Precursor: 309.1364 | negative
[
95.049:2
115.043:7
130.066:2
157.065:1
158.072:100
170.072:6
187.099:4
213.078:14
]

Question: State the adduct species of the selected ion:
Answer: [M-H]-
Question: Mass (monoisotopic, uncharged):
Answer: 310.1430
Question: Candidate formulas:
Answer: C8H20FN8O2P (+1.9 ppm), C17H18N4O2 (+2.3 ppm), C14H24F2O3S (+7.3 ppm), C10H23FN6S2 (+8.7 ppm); 32 CHNOPSFCl formulas within 10 ppm
Question: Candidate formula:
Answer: C17H18N4O2
Question: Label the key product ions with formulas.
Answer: 213.078 C11H9N4O-, 187.099 C10H11N4-, 170.072 C10H8N3-, 158.072 C9H8N3-
Question: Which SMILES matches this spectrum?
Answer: c1cc(C(=O)NCCc2nc(-c3ccccc3)n[nH]2)oc1CC
Question: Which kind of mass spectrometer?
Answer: Bruker timsTOF Pro 2
Question: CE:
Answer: 40 eV
Question: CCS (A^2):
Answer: 191.6
